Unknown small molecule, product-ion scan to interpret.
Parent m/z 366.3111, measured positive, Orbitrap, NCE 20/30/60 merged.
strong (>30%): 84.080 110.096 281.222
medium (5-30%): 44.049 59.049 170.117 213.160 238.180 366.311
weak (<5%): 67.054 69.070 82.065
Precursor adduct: [M+H]+. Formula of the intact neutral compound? C21H39N3O2. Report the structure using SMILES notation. CCC(OC1CCCC1)C(=O)NCC1(N2CCCCC2)CCN(C)CC1.
